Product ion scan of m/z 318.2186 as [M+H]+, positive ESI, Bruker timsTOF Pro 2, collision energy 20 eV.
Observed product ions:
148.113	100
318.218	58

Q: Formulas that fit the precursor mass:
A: C18H27N3O2 (+3.1 ppm), C13H28ClN7 (+5.8 ppm), C13H27F4N3O (+7.2 ppm), C15H28F5N (-9.0 ppm); 13 CHNOPSFCl formulas within 10 ppm
Q: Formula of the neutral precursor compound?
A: C18H27N3O2
Q: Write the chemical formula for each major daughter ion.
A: 148.113 C10H14N+
Q: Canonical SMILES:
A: CC(=O)N1CCC(NC(=O)CN(C)c2cc(C)cc(C)c2)CC1
